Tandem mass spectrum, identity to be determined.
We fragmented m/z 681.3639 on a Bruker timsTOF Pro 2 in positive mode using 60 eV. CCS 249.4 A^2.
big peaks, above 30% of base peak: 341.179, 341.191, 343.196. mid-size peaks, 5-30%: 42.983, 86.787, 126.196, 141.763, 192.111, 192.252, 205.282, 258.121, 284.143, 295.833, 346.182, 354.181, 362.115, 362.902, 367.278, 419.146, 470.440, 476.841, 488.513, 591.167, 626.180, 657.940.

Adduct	[2M+H]+
Precursor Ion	C40H49N4O6+
Formula	C20H24N2O3
Groups	amide, benzene ring
Name	6,8-dimethyl-2-[2-(oxan-4-yl)-1,3-oxazole-4-carbonyl]-1,2,3,4-tetrahydroisoquinoline
Smiles	Cc1cc(C)c2c(c1)CCN(C(=O)c1coc(C3CCOCC3)n1)C2
